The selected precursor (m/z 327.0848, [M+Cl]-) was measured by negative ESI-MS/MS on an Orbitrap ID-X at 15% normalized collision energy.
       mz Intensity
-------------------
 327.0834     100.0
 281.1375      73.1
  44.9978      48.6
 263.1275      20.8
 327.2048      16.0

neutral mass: 292.1158
candidate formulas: C12H20O8 (-1.4 ppm), C15H23Cl2F (-2.3 ppm), C11H15F3N4O2 (+2.4 ppm), C9H12N10O2 (+3.2 ppm); 15 CHNOPSFCl formulas within 5 ppm
formula: C12H20O8
fragments: 44.9978 CHO2-
class: Lipids and lipid-like molecules > Fatty Acyls > Fatty acyl glycosides
np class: Terpenoids / Monoterpenoids
groups: lactone, alcohol, glycoside
smiles: C1(C)(C)COC(=O)C1OC1OC(CO)C(O)C(O)C1O
name: Pantoyl lactone glucoside
